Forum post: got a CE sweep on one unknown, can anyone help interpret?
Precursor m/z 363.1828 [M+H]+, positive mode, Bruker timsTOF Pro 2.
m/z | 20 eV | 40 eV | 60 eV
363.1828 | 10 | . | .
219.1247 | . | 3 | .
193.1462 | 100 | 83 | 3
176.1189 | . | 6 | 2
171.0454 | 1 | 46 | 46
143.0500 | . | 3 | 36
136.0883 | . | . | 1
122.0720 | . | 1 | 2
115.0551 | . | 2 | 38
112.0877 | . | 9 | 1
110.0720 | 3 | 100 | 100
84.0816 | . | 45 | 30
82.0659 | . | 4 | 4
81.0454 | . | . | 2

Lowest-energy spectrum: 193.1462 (C10H17N4+) on top. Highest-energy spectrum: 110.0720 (C5H8N3+) on top.
- Formula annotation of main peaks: 193.1462 C10H17N4+, 171.0454 C11H7O2+, 143.0500 C10H7O+, 115.0551 C9H7+, 110.0720 C5H8N3+, 84.0816 C5H10N+
- Based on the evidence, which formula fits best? C21H22N4O2
- What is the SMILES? CN(c1cccnn1)C1CCN(C(=O)c2ccc3ccccc3c2O)CC1
